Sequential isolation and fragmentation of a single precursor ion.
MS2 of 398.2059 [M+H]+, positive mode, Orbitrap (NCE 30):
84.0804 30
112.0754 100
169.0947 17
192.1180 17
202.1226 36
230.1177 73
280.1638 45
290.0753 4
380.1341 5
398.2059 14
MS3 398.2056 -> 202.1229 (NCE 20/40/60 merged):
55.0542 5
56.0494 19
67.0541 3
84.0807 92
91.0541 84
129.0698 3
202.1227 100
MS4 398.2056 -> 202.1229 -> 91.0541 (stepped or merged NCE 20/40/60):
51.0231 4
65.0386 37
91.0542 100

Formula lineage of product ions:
C20H27F3N3O2+ -(C7H11F3N2O)-> C13H16NO+ -(C6H9NO)-> C7H7+
FORMULA: C20H26F3N3O2
SMILES: O=C(Cc1ccccc1)N1CCCC(C(=O)N2CCN(CC(F)(F)F)CC2)C1
